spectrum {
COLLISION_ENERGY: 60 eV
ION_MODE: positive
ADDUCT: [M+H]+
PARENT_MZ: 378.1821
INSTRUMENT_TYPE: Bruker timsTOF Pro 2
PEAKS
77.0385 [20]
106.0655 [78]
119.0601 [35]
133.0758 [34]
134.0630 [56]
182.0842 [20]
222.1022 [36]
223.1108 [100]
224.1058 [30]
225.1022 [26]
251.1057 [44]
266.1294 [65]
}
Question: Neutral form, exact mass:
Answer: 377.1739
Question: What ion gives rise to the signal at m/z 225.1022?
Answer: C14H13N2O+
Question: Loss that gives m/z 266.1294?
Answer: C6H8O2
Question: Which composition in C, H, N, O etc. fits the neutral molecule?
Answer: C22H23N3O3
Question: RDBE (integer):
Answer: 13
Question: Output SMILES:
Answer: COc1cccc(-c2cc(NC(=O)C3CCOCC3)n(-c3ccccc3)n2)c1
